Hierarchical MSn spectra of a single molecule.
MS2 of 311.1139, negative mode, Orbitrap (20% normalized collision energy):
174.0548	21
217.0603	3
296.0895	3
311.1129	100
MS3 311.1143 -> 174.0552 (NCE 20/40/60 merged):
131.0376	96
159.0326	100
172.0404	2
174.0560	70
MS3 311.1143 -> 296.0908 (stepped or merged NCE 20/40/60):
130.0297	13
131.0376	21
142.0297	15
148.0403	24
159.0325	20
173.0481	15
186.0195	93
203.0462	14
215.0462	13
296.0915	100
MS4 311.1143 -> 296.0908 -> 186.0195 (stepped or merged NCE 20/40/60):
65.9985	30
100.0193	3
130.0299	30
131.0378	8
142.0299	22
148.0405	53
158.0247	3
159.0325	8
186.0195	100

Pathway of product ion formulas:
C16H15N4O3- -(C6H7N3O)-> C10H8NO2-
C16H15N4O3- -(CH3)-> C15H12N4O3- -(C5H8N3)-> C10H4NO3-
1. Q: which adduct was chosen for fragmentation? [M-H]-
2. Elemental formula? C16H16N4O3
3. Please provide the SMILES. COc1ccc2c(=O)c(C(=O)NCCc3cnc[nH]3)c[nH]c2c1
